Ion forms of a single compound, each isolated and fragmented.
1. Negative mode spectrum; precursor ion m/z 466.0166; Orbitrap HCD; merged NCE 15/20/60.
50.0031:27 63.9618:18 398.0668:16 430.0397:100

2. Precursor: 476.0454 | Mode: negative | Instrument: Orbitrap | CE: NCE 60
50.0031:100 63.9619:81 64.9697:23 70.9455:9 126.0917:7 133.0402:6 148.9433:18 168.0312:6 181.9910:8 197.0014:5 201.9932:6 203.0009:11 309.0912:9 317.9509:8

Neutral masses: 431.0472 from 466.0166 as [M+Cl]-; 431.0472 from 476.0454 as [M+HCOO]-.
Deduce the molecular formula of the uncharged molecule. C17H19Cl2N3O4S. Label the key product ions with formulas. from the [M+Cl]- precursor, 430.0397 C17H18Cl2N3O4S-, 63.9618 O2S-. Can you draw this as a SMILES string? O=c1c(Cl)c(Cl)cnn1-c1ccc(S(=O)(=O)NC2CCC(CO)CC2)cc1.
